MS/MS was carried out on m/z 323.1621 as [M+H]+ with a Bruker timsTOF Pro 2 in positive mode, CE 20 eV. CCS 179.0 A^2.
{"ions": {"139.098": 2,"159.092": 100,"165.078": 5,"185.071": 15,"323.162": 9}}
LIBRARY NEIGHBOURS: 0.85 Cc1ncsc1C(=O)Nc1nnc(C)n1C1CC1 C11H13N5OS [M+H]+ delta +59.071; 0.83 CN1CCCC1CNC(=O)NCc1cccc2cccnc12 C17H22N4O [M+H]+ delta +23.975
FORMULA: C17H18N6O
GROUPS: urea, benzene ring, pyridine
SMILES: n1cccc2cc(C)cc(NC(=O)NC3CCc4ncnn4C3)c12
